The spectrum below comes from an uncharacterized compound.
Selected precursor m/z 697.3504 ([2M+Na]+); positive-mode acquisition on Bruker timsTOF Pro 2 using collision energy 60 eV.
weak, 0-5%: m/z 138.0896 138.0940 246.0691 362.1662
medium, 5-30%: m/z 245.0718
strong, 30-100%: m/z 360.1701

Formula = C17H24FN3O3
Smiles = COC1CCCN(C(=O)NCCNC(=O)Cc2ccc(F)cc2)C1
